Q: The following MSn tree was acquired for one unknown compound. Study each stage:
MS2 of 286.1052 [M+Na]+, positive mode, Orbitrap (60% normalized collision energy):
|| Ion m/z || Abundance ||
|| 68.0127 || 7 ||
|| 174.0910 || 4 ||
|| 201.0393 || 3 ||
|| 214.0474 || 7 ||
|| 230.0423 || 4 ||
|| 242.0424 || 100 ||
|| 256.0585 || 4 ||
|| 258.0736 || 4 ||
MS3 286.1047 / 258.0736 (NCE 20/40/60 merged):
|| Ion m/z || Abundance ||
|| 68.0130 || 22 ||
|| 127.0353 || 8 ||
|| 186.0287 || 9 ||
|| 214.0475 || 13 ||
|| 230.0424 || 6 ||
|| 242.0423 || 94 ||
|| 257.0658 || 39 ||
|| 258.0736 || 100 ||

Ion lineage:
C14H17NNaO4+, minus C2H4 gives C12H13NNaO4+
Question: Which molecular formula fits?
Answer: C14H17NO4
Question: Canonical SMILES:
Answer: CC(C)(C)OC(=O)N1Cc2ccccc2C1C(=O)O
